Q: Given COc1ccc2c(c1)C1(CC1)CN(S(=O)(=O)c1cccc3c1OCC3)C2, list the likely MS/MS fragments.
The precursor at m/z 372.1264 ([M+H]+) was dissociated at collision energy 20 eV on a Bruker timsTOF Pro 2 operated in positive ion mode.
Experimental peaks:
+++ (> 30 %):
173.0970,188.1079
++ (5–30 %):
158.0735,183.0121,212.0384,372.1271
+ (≤ 5 %):
167.0167
